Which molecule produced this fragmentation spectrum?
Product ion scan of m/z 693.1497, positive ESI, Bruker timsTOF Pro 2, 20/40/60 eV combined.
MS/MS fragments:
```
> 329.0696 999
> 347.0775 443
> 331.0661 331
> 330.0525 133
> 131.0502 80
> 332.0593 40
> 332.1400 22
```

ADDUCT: [2M+H]+
FRAGMENTS: 330.0525 C17H13ClNO4+, 329.0696 C17H14ClN2O3+, 131.0502 C9H7O+
FORMULA: C17H15ClN2O4
SMILES: NC(=O)c1cc(NC(=O)CCc2ccc(C(=O)O)cc2)ccc1Cl
NAME: 4-{2-[(3-carbamoyl-4-chlorophenyl)carbamoyl]ethyl}benzoic acid
